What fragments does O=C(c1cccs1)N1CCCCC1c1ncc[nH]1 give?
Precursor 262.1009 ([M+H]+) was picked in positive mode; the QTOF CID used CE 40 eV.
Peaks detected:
strong (>30%): 110.9909
medium (5-30%): 84.0813 135.0926
weak (<5%): 81.0454 82.9952 107.0612
